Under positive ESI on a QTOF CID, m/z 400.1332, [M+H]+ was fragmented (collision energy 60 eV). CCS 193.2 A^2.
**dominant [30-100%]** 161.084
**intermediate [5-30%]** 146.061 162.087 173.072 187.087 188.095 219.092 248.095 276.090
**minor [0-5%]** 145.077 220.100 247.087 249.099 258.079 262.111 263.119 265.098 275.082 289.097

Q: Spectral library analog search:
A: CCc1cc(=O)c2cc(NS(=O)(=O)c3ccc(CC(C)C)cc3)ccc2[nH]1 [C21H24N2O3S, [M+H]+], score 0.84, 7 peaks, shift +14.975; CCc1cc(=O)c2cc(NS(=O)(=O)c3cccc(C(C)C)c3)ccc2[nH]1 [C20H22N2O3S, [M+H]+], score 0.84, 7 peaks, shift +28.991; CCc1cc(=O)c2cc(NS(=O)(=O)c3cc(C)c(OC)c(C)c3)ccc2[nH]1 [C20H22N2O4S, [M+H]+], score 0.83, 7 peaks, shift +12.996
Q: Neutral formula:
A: C20H21N3O4S
Q: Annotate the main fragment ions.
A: 188.095 C11H12N2O+; 187.087 C11H11N2O+; 173.072 C10H9N2O+; 146.061 C9H8NO+; 145.077 C9H9N2+
Q: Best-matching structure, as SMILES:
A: CCc1cc(=O)c2cc(NS(=O)(=O)c3cccc(C(=O)N(C)C)c3)ccc2[nH]1
Q: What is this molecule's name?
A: 3-[(2-ethyl-4-oxo-1,4-dihydroquinolin-6-yl)sulfamoyl]-N,N-dimethylbenzamide
